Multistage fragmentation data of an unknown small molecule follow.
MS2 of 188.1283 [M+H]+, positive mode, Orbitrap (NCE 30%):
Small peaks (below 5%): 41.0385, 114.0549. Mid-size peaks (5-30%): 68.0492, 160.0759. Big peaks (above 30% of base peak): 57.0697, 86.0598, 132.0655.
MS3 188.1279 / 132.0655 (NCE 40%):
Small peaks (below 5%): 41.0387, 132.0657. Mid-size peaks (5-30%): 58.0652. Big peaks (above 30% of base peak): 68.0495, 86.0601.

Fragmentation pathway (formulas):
C9H18NO3+, minus C4H8 gives C5H10NO3+
Formula: C9H17NO3
Smiles: O=C(O)C1CC(OC(C)(C)C)CN1
Name: H-Hyp(tBu)-OH
